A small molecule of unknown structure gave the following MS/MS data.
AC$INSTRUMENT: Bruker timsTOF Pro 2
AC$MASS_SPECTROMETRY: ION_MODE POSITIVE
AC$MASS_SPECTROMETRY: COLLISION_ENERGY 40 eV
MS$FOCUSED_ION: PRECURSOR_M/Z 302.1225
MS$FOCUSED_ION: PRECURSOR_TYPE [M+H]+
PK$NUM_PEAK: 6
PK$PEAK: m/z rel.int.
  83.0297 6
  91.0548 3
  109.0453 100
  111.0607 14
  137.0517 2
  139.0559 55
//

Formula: C14H20FNO3S
Groups: amide, methoxy, benzene ring, aryl fluoride
Smiles: CCCNC(=O)C(C)S(=O)Cc1cc(F)ccc1OC
Name: 2-[(5-fluoro-2-methoxyphenyl)methanesulfinyl]-N-propylpropanamide
